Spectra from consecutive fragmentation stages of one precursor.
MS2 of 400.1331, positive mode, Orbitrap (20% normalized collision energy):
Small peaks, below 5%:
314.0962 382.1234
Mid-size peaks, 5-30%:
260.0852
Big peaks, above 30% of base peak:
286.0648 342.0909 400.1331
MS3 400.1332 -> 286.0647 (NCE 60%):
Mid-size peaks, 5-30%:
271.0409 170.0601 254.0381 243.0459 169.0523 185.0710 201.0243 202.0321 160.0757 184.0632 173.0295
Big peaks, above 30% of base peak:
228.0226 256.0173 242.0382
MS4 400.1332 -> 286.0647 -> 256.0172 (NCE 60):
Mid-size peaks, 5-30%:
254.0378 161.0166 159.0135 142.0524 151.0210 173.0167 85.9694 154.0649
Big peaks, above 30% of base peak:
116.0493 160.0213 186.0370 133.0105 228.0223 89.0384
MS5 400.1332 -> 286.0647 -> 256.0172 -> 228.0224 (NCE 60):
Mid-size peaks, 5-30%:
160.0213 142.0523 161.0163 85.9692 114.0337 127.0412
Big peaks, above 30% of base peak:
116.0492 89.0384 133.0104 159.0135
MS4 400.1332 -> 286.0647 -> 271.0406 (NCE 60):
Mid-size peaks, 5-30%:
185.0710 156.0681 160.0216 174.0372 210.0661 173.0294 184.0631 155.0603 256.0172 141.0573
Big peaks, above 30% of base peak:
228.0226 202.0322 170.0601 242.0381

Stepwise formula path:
C20H22N3O4S+ -(C6H10O2)-> C14H12N3O2S+ -(C2H6)-> C12H6N3O2S+ -(CO)-> C11H6N3OS+
C20H22N3O4S+ -(C6H10O2)-> C14H12N3O2S+ -(CH3)-> C13H9N3O2S+
Q: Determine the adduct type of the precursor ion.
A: [M+H]+
Q: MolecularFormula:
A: C20H21N3O4S
Q: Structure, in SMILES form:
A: COc1ccc2[nH]c(C)c(-c3csc(NC(=O)C4CC(=O)OC4(C)C)n3)c2c1
